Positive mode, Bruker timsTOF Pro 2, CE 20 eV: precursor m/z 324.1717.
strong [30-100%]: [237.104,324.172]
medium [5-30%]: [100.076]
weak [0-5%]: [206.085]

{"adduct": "[M+H]+", "neutral_mass": "323.1634", "formula": "C19H21N3O2", "fragments": "237.104 C15H13N2O+, 100.076 C5H10NO+", "diagnostic_ions": "100.076 = methylene-morpholinium", "smiles": "COc1ccc(-n2c(CN3CCOCC3)nc3ccccc32)cc1"}
